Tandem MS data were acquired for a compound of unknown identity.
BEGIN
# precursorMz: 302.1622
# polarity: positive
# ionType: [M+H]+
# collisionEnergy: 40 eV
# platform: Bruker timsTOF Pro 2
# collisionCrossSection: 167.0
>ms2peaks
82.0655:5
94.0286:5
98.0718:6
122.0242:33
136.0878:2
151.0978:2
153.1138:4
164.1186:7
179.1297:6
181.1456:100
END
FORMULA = C15H19N5O2
SMILES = CCn1cnnc1C1CCN(C(=O)c2cccnc2O)CC1
